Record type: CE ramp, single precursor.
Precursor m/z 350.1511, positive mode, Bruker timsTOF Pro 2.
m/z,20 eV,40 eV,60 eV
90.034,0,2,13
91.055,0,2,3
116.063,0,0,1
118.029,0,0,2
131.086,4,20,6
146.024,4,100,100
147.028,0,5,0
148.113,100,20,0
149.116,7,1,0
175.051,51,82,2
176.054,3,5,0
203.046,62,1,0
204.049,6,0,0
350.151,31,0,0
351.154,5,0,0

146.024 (C8H4NO2+) becomes the base peak at high energy, while 148.113 (C10H14N+) holds that role at low energy.
Adduct	[M+H]+
Fragments	203.046 C10H7N2O3+, 175.051 C9H7N2O2+, 148.113 C10H14N+, 146.024 C8H4NO2+, 131.086 C10H11+
Formula	C20H19N3O3
Smiles	CC1c2ccccc2CCN1C(=O)Cn1c(=O)[nH]c2ccccc2c1=O
